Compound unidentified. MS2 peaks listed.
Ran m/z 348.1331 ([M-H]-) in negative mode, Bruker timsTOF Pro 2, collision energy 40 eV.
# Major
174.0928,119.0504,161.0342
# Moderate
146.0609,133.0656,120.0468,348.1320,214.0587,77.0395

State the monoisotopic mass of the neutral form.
349.1402
Propose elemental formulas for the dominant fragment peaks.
174.0928 C11H12NO-, 161.0342 C6H4F3N2-, 119.0504 C8H7O-
The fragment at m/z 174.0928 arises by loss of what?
C7H5F3N2
Write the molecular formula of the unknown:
C18H18F3N3O
Rings/DBs:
10
Proposed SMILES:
O=C(NC1CCN(c2ccc(C(F)(F)F)cn2)CC1)c1ccccc1
